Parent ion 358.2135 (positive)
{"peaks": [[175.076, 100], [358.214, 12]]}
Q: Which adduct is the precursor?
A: [M+H]+
Q: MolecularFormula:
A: C20H27N3O3
Q: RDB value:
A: 9
Q: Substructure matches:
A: amide, methoxy, urea, benzene ring, piperidine
Q: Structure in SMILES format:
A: COc1ccc(C(=O)N2CCC3C(C2)NC(=O)N3C(C)C)cc1C1CC1
Q: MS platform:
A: Bruker timsTOF Pro 2
Q: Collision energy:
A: 20 eV
Q: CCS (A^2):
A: 186.8
